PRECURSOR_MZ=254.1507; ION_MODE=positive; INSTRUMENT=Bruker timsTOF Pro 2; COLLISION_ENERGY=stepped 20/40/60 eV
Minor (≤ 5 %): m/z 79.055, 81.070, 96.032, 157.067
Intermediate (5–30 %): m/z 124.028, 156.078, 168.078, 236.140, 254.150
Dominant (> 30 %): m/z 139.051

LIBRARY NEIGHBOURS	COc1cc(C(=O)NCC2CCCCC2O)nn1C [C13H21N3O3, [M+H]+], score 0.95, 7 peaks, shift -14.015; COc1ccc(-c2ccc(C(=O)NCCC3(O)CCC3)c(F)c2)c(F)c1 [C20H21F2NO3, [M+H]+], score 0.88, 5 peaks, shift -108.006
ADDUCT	[M+H]+
NEUTRAL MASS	253.1426
CANDIDATE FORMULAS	C12H19N3O3 (+3.1 ppm), C10H24NO4P (-3.4 ppm), C10H21F2N3S (+3.9 ppm); 8 CHNOPSFCl formulas within 10 ppm
FORMULA	C12H19N3O3
RDBE	5
NAME	1-(5-methoxy-1-methyl-1H-pyrazole-3-carbonyl)-2,2-dimethylpyrrolidin-3-ol
SMILES	COc1cc(C(=O)N2CCC(O)C2(C)C)nn1C
